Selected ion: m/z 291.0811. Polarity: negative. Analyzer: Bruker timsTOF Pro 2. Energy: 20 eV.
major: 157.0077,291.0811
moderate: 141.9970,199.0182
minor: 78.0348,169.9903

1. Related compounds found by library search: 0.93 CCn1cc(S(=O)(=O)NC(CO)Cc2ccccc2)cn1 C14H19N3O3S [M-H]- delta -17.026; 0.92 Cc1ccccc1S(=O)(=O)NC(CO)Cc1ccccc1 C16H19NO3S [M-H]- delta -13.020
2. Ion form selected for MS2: [M-H]-
3. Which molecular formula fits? C14H16N2O3S
4. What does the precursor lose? C7H8 (toluene) to 199.0182
5. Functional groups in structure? alcohol, sulfonamide, benzene ring, pyridine
6. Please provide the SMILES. O=S(=O)(NC(CO)Cc1ccccc1)c1cccnc1
